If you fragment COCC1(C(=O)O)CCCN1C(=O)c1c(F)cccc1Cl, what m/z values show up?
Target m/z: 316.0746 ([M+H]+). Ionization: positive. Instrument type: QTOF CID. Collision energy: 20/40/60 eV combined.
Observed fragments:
108.9844 -- 4; 128.9906 -- 20; 156.9865 -- 100; 270.0698 -- 33; 284.0495 -- 42; 316.0761 -- 2
Ion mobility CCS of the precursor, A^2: 159.6
